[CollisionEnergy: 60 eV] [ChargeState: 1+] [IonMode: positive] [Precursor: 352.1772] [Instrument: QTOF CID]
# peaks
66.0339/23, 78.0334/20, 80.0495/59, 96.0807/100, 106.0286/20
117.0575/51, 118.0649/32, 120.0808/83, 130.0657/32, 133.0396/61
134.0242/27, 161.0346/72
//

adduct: [M+H]+
precursor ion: C19H22N5O2+
formula: C19H21N5O2
rdbe: 12
smiles: Cc1noc2ncc(C(=O)NCC3CCN(C)C3c3cccnc3)cc12
